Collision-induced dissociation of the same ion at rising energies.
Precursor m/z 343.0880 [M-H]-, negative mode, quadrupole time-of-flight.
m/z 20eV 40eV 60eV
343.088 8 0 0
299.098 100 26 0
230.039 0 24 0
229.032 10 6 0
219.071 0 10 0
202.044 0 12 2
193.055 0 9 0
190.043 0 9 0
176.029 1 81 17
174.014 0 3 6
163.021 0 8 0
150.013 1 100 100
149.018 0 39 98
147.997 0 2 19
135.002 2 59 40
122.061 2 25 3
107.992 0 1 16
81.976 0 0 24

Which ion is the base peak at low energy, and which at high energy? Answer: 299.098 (C15H15N4OS-) and 150.013 (C6H4N3S-), respectively.
1. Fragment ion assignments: 299.098 C15H15N4OS-; 219.071 C10H11N4S-; 202.044 C10H8N3S-; 176.029 C8H6N3S-; 150.013 C6H4N3S-; 149.018 C7H5N2S-; 147.997 C6H2N3S-; 135.002 C6H3N2S-
2. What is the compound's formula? C16H16N4O3S
3. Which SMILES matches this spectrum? O=C(O)c1occc1CN1CCN(c2ncnc3ccsc23)CC1
